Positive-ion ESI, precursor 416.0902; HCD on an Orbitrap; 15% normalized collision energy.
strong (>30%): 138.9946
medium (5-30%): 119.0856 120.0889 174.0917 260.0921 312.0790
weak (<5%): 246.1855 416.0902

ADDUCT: [M+H]+
FORMULA: C21H18ClNO6
GROUPS: carboxylic acid, ester, methoxy, benzene ring, indole, aryl chloride
SMILES: COc1ccc2c(c1)c(CC(=O)OCC(=O)O)c(C)n2C(=O)c1ccc(Cl)cc1
NAME: acemetacin
